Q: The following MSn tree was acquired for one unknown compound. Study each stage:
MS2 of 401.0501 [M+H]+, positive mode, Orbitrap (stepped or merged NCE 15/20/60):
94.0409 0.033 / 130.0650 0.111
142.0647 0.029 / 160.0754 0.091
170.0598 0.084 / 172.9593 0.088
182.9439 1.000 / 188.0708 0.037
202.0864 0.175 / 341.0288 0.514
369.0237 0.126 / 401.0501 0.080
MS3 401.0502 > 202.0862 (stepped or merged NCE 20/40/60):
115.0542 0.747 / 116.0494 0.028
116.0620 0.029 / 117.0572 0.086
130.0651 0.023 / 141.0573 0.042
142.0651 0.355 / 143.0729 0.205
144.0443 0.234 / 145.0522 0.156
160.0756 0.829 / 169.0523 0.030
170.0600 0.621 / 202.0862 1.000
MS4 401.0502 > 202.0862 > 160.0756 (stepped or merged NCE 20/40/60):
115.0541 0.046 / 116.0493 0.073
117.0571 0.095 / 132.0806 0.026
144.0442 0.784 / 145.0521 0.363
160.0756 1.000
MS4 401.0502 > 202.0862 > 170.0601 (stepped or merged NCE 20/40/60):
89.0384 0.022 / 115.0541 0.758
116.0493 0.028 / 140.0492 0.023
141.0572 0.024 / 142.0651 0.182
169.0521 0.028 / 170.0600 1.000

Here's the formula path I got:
C19H18BrN2O3+ -(C7H6BrNO)-> C12H12NO2+ -(C2H2O)-> C10H10NO+
C19H18BrN2O3+ -(C7H6BrNO)-> C12H12NO2+ -(CH4O)-> C11H8NO+
1. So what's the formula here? C19H17BrN2O3
2. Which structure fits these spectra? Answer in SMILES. COC(=O)C(Cc1c[nH]c2ccccc12)NC(=O)c1ccc(Br)cc1
